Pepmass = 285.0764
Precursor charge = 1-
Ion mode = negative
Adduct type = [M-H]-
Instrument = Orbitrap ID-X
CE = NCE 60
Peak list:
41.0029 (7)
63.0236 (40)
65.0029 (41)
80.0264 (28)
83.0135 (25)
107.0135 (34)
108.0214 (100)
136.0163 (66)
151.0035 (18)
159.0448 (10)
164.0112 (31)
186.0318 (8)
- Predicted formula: C16H14O5
- Compound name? Isosakuranetin
- Tentative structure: COc1ccc(C2CC(=O)c3c(O)cc(O)cc3O2)cc1
- Which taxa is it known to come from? Chromolaena odorata, Artemisia campestris, Populus tremuloides, Populus grandidentata and 30 more
